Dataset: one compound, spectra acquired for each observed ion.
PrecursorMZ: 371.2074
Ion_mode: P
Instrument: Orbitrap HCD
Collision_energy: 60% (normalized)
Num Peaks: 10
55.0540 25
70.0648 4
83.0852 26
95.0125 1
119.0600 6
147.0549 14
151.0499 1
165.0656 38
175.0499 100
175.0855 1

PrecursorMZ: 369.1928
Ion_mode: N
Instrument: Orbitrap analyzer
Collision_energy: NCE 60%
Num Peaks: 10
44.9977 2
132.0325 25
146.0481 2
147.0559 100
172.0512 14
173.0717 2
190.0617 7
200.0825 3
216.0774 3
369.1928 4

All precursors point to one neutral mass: 370.2001 from 371.2074 as [M+H]+, 370.2001 from 369.1928 as [M-H]-.
{"formula": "C20H26N4O3", "fragments": "from the [M+H]+ precursor, 175.0499 C9H7N2O2+, 165.0656 C8H9N2O2+, 147.0549 C8H7N2O+, 83.0852 C6H11+, 55.0540 C4H7+", "smiles": "Cn1c(=O)[nH]c2ccc(C(=O)NC3CCN(C(=O)C4CCCCC4)C3)cc21"}
